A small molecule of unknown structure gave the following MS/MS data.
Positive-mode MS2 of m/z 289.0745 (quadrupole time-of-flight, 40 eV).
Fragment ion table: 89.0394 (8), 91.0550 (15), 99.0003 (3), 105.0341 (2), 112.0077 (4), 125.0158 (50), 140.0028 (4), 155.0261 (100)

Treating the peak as [M+H]+ leaves a neutral of 289.0745 - 1.0073 = 288.0672 Da.
formula_candidates=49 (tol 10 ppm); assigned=C15H13ClN2O2; error=+2.3 ppm; rdbe=10
Assign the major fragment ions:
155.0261 C8H8ClO+, loss of C7H6N2O
140.0028 C7H5ClO+, loss of C8H9N2O
125.0158 C7H6Cl+, loss of C8H8N2O2; chlorobenzyl
112.0077 C6H5Cl+, loss of C9H9N2O2
99.0003 C5H4Cl+, loss of C10H10N2O2
91.0550 C7H7+, loss of C8H7ClN2O2; benzyl/tropylium
89.0394 C7H5+, loss of C8H9ClN2O2
Fragment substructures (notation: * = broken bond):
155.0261 *Cc1cc(OC)ccc1Cl
140.0028 *c1cc(OC)ccc1Cl
125.0158 *Cc1cc(*)ccc1Cl
112.0077 *c1ccc(Cl)c(*)c1
Annotation: COc1ccc(Cl)c(Cn2ccc(C)c(C#N)c2=O)c1, C15H13ClN2O2
